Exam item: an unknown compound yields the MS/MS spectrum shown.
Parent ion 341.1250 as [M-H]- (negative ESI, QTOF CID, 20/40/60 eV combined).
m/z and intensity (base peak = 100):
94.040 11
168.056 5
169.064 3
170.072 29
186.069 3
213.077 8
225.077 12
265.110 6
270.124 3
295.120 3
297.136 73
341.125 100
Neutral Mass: 342.1328
Fragments: 297.136 C16H17N4O2-, 295.120 C16H15N4O2-, 265.110 C15H13N4O-, 225.077 C12H9N4O-, 213.077 C11H9N4O-, 170.072 C10H8N3-, 168.056 C10H6N3-, 94.040 C4H4N3-
Formula: C17H18N4O4
Groups: carboxylic acid; amide; methoxy; aniline nitrogen; benzene ring; pyrrolidine
Smiles: COC1(C(=O)O)CCN(C(=O)c2cccc(Nc3cnccn3)c2)C1
